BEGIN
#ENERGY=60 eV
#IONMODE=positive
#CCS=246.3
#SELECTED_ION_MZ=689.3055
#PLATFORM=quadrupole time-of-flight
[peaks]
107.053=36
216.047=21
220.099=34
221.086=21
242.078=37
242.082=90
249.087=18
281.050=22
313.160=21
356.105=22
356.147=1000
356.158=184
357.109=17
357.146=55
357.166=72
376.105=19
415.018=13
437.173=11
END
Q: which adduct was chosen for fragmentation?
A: [2M+Na]+
Q: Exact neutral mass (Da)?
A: 333.1576
Q: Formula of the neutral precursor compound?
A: C18H23NO5
Q: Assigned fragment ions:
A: 356.147 C18H23NNaO5+; 242.082 C14H12NO3+; 242.078 C12H13NNaO3+
Q: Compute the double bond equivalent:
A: 8
Q: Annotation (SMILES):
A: O=C(O)C1CN(C(=O)C(OC2CCCC2)c2ccccc2)CCO1
Q: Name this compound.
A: 4-[2-(cyclopentyloxy)-2-phenylacetyl]morpholine-2-carboxylic acid
